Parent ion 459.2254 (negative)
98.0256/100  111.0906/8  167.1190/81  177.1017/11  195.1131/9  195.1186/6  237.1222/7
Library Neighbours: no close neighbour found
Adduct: [M+HCOO]-
Neutral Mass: 414.2267
Formula: C22H30N4O4
Smiles: CN(Cc1ccccc1)C(=O)NCCC(=O)NC1CCC(N2C(=O)CCC2=O)CC1
Instrument: Bruker timsTOF Pro 2
Collision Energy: 60 eV
Ccs: 207.8
